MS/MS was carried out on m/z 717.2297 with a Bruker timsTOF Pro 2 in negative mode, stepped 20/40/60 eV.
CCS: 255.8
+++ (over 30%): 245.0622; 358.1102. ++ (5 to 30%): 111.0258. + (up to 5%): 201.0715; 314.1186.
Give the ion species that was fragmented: [2M-H]-
Neutral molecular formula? C19H18FNO5
Total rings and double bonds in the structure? 11
Functional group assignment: carboxylic acid; amide; benzene ring; morpholine; aryl fluoride
Proper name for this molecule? 4-{3-[(3-fluorophenoxy)methyl]benzoyl}morpholine-3-carboxylic acid
Enter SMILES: O=C(O)C1COCCN1C(=O)c1cccc(COc2cccc(F)c2)c1
